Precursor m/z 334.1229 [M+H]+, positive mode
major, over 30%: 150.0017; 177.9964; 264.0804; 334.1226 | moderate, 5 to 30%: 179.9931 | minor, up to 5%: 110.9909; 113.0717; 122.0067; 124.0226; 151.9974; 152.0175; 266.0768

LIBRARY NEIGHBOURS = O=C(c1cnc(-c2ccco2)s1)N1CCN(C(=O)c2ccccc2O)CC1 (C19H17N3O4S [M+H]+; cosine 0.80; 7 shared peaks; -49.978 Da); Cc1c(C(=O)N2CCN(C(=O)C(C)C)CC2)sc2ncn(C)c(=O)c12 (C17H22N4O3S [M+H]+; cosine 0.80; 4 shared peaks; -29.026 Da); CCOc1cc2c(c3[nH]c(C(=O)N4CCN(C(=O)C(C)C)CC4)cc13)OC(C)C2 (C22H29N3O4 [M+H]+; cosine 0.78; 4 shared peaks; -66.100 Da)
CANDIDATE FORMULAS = C16H19N3O3S (+2.7 ppm), C10H21F2N3O5S (-4.1 ppm), C12H23F3NO2PS (+5.1 ppm), C15H18F3NO4 (-9.5 ppm), C9H24N3O6PS (+9.8 ppm); 68 CHNOPSFCl formulas within 10 ppm
FORMULA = C16H19N3O3S
SMILES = CC(C)C(=O)N1CCN(C(=O)c2cnc(-c3ccco3)s2)CC1
INSTRUMENT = Bruker timsTOF Pro 2
COLLISION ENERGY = stepped 20/40/60 eV
CCS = 177.1
